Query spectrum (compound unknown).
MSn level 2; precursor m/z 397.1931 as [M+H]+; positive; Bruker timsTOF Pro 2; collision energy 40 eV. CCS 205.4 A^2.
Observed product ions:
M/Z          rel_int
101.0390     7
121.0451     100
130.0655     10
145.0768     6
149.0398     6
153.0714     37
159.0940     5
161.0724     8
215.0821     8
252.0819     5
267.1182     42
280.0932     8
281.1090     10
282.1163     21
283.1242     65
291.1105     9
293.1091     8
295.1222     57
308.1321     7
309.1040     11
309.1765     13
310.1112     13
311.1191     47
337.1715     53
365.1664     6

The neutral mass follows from [M+H]+ as 397.1931 - 1.0073 = 396.1858 Da.
Accurate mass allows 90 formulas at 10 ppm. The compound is C23H25FN2O3 (+2.3 ppm, 12 rings plus double bonds).
Fragment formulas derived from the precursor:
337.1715 C21H22FN2O+, loss of C2H4O2
311.1191 C18H16FN2O2+, loss of C5H10O
283.1242 C17H16FN2O+, loss of C6H10O2
153.0714 C9H10FO+, loss of C14H16N2O2
121.0451 C8H6F+, loss of C15H20N2O3
Pretty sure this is COC(C)(C(=O)Nc1ccc2c(c1)CCC(=O)N2CC1CC1)c1ccccc1F - formula checks out as C23H25FN2O3.
